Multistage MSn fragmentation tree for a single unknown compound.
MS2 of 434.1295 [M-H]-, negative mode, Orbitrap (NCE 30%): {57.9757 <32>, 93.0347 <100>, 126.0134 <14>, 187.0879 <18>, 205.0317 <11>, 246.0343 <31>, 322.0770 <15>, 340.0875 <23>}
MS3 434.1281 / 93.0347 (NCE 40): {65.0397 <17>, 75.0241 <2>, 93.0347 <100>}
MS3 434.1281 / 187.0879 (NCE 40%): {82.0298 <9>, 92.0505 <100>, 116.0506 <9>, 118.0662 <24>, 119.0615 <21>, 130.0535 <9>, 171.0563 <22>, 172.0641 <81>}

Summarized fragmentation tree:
C22H20N5O3S-, minus C16H15N5O2S gives C6H5O-
C22H20N5O3S-, minus C11H9N3O2S gives C11H11N2O-
{"formula": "C22H21N5O3S", "smiles": "n1[nH]c(COc2ccccc2)nc1SCC(=O)c1c(C)n(C)n(-c2ccccc2)c1=O"}
